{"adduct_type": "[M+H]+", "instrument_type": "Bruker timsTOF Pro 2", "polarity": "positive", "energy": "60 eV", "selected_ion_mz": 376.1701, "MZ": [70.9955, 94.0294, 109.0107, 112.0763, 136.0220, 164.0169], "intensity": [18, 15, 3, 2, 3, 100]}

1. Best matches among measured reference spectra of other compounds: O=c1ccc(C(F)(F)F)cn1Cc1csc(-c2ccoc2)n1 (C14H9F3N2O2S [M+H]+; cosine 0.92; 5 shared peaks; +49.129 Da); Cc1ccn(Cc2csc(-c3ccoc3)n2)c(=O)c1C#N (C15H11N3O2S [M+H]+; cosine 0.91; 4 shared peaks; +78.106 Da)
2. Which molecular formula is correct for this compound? C19H25N3O3S
3. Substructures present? amide, tertiary amine, pyrrolidine, furan, thiazole
4. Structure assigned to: 2-({[2-(furan-3-yl)-1,3-thiazol-4-yl]methyl}[(oxolan-2-yl)methyl]amino)-1-(pyrrolidin-1-yl)ethan-1-one
5. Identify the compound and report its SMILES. O=C(CN(Cc1csc(-c2ccoc2)n1)CC1CCCO1)N1CCCC1
